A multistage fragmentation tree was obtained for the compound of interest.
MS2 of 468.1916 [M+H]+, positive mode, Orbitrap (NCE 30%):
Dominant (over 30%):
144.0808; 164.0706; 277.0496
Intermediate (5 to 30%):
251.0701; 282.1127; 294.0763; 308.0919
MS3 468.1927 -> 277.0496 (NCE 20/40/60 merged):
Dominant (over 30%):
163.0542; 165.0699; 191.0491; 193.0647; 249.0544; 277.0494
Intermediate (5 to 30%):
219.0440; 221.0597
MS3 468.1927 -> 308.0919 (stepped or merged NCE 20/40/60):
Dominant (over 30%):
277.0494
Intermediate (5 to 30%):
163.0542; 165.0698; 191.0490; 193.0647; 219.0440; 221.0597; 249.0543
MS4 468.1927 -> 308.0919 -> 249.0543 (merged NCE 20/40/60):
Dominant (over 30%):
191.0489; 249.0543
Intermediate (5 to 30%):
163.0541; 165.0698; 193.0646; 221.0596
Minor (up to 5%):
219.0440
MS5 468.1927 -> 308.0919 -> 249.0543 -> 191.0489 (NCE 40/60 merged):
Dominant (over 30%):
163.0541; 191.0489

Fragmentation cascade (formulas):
C28H26N3O4+ -(C11H17N3)-> C17H9O4+
C28H26N3O4+ -(C10H12N2)-> C18H14NO4+ -(C2H5NO)-> C16H9O3+ -(C2H2O2)-> C14H7O+
formula: C28H25N3O4
smiles: CN1C(=O)c2ccccc2C(C(=O)NCCc2c[nH]c3ccccc23)C1c1ccc2c(c1)OCO2
